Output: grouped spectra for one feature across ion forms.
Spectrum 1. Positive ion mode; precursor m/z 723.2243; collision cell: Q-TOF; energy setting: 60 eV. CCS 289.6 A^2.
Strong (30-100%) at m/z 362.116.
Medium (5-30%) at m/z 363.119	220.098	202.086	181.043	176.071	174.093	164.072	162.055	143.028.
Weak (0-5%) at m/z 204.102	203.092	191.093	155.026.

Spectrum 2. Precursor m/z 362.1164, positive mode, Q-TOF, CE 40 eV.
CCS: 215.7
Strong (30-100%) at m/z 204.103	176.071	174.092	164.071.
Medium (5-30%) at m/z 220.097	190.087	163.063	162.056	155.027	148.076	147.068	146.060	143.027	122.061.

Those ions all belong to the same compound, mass 361.1085 from 723.2243 as [2M+H]+, 361.1091 from 362.1164 as [M+H]+.
1. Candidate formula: C19H20ClNO4
2. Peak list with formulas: from the [M+H]+ precursor, 204.103 C12H14NO2+; 176.071 C10H10NO2+; 174.092 C11H12NO+; 164.071 C9H10NO2+; 148.076 C9H10NO+
3. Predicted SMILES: Cc1ccc(Cl)c(OCC(O)COc2ccc3c(c2)CCC(=O)N3)c1
